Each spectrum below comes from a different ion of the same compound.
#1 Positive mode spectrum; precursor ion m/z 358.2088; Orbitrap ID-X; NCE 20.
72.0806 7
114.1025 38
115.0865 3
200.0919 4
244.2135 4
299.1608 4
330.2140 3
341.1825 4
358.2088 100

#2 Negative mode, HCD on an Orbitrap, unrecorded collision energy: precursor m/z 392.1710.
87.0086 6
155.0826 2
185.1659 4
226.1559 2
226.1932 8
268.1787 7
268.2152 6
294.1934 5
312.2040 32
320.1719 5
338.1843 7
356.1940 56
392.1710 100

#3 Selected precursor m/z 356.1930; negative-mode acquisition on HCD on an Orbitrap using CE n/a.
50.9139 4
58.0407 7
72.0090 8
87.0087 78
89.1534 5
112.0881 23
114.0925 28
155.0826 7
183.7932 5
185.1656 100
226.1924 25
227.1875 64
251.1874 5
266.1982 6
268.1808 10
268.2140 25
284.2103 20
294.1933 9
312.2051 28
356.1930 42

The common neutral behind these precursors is 357.2015 from 358.2088 as [M+H]+; 357.2016 from 392.1710 as [M+Cl]-; 357.2003 from 356.1930 as [M-H]-.
1. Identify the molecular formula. C15H27N5O5
2. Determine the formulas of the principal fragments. from the [M-H]- precursor, 312.2051 C14H26N5O3-, 227.1875 C11H23N4O-, 185.1656 C10H21N2O-, 114.0925 C6H12NO-, 87.0087 C3H3O3-
3. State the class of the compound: Epoxides / Oxirane carboxylic acids and derivatives
4. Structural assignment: CC(C)CC(NC(=O)C1OC1C(=O)O)C(=O)NCCCCN=C(N)N
